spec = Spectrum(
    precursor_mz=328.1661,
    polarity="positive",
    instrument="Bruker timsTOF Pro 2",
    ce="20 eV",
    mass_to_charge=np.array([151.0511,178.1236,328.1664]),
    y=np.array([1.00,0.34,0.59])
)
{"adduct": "[M+H]+", "formula": "C18H21N3O3", "fragments": "178.1236 C11H16NO+, 151.0511 C7H7N2O2+", "smiles": "C1(c2ccc(O)cc2)CCN(C(=O)Nc2ccc(OC)nc2)CC1"}
